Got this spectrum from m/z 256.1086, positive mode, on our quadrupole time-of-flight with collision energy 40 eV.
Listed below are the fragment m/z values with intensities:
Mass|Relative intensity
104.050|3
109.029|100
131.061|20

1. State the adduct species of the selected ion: [M+H]+
2. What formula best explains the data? C14H13N3O2
3. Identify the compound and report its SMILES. Cc1occc1C(=O)NCc1nc2ccccc2[nH]1
